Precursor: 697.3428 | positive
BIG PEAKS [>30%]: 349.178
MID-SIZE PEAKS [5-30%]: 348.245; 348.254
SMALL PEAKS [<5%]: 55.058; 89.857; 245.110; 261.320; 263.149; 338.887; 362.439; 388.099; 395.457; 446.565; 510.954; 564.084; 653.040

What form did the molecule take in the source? [2M+H]+. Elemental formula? C18H24N2O5. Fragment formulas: 349.178 C18H25N2O5+. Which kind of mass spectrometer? Bruker timsTOF Pro 2. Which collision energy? 20 eV. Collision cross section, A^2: 253.3.
